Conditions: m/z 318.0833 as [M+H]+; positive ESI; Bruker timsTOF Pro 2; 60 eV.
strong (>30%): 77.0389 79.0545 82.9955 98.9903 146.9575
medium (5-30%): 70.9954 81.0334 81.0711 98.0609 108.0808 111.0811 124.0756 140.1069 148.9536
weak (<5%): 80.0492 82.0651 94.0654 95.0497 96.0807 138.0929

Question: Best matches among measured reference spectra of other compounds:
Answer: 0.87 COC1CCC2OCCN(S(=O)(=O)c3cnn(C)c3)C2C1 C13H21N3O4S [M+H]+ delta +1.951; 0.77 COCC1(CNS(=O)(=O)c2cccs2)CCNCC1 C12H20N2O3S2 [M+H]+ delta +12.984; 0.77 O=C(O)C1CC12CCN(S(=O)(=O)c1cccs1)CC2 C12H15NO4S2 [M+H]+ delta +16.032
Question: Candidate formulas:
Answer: C13H19NO4S2 (+1.5 ppm), C11H22ClFNO2PS (-6.7 ppm), C11H18F3NO2S2 (+9.2 ppm); 60 CHNOPSFCl formulas within 10 ppm
Question: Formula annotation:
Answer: C13H19NO4S2
Question: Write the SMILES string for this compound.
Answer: COC1CCC2OCCN(S(=O)(=O)c3cccs3)C2C1
